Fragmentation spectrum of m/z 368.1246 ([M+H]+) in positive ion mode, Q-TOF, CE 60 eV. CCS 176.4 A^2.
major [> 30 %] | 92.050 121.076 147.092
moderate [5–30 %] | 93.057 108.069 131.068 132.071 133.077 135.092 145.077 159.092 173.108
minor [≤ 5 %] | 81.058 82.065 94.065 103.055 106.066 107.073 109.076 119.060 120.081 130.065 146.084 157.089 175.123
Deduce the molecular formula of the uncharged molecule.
C17H19F2N3O2S
Q: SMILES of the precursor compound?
Cc1cccc(N2CCC(NS(=O)(=O)c3cccc(F)c3F)CC2)n1
